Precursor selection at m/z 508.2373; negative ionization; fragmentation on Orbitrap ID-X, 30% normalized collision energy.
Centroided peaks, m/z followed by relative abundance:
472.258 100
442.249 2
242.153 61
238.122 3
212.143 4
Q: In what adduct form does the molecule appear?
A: [M+Cl]-
Q: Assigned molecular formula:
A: C29H35N3O3
Q: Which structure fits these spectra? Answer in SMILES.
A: CCc1cccc2c3c([nH]c12)C(CC)(CC(=O)NCC1CC(=O)N(Cc2ccccc2)C1)OCC3
